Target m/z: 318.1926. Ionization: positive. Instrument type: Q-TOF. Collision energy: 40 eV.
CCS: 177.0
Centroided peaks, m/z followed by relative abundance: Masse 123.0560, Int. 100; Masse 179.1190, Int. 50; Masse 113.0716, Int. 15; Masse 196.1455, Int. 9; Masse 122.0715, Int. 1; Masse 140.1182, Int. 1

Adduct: [M+H]+
Neutral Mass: 317.1852
Formula: C16H23N5O2
Groups: amide, pyrazole
Smiles: CCc1nnc(CC2CCC(NC(=O)c3n[nH]c(C)c3C)C2)o1
